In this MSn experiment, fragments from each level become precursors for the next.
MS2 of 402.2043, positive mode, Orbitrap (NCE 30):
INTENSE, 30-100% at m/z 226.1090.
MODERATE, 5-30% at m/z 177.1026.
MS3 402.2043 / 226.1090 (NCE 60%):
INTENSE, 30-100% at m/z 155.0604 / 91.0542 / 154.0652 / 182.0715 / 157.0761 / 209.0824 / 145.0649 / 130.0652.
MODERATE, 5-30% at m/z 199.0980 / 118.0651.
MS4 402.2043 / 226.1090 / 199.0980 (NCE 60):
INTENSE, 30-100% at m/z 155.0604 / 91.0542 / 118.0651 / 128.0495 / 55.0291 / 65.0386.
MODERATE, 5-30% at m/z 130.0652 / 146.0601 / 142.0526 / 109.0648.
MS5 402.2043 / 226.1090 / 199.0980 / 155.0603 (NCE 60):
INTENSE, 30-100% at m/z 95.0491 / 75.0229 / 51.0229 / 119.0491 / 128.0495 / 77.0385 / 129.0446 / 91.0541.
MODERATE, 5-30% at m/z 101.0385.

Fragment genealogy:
C22H24N7O+, minus C10H12N2O gives C12H12N5+, minus CHN gives C11H11N4+, minus CH4N2 gives C10H7N2+
{"adduct": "[M+H]+", "formula": "C22H23N7O", "smiles": "Cc1ccc(-c2nn(C(C)(C)CNC(=O)c3ccncc3)c3ncnc(N)c23)cc1"}
